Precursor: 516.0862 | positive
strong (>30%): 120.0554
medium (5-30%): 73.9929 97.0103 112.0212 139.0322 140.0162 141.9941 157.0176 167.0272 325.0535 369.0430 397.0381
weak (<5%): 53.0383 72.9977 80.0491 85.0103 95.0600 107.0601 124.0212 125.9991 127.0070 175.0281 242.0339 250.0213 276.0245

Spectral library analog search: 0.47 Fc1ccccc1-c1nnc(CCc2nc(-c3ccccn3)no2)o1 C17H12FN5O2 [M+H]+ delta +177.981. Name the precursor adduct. [M]+. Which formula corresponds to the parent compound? C19H18N9O5S2+. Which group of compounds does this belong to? Beta lactams. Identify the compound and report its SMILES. CON=C(C(=O)NC1C(=O)N2C(C(=O)O)=C(C[n+]3ccn4ncccc43)CSC12)c1nsc(N)n1. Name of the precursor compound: Cefozopran. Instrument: Orbitrap ID-X. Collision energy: stepped or merged NCE 15/20/60.
